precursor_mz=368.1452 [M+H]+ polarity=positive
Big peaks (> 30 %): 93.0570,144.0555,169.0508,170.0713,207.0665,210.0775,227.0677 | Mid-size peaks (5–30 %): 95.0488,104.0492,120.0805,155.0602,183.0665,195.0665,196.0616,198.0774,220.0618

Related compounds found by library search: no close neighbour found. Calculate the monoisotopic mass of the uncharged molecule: 367.1393. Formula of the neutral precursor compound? C17H17N7O3. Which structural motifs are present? ester, aniline nitrogen, benzene ring. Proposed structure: CCOC(=O)Cc1nnc2c(N(CC)c3ccccc3)nc3nonc3n12. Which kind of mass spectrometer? Orbitrap ID-X. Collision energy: NCE 60.
